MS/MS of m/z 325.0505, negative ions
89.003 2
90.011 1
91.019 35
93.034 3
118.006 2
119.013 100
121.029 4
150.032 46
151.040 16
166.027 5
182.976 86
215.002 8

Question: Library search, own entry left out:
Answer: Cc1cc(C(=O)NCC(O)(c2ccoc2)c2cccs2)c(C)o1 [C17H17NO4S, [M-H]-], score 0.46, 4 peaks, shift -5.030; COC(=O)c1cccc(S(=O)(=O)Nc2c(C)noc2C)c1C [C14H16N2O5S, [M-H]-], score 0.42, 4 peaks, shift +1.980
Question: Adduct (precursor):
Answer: [M-H]-
Question: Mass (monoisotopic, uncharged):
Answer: 326.0573
Question: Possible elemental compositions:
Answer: C13H14N2O6S (+1.6 ppm), C16H19ClOS2 (+3.7 ppm), C13H15Cl2F3N2 (+4.1 ppm), C9H15F5N2OS2 (+9.8 ppm); 101 CHNOPSFCl formulas within 10 ppm
Question: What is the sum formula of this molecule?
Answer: C13H14N2O6S
Question: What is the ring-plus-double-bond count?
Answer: 8
Question: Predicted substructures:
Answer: ester; phenol; methoxy; sulfonamide; benzene ring
Question: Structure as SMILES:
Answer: COC(=O)c1cc(S(=O)(=O)Nc2c(C)noc2C)ccc1O
Question: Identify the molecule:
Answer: methyl 5-[(3,5-dimethyl-1,2-oxazol-4-yl)sulfamoyl]-2-hydroxybenzoate
Question: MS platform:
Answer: Bruker timsTOF Pro 2
Question: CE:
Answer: 40 eV
Question: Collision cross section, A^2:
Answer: 235.4
